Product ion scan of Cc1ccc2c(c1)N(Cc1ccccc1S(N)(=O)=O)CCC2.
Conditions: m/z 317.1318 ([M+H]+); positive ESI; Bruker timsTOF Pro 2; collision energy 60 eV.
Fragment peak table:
146.0968 : 100
132.0813 : 52
131.0733 : 21
130.0661 : 10
117.0589 : 11
105.0700 : 2
Collision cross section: 168.4
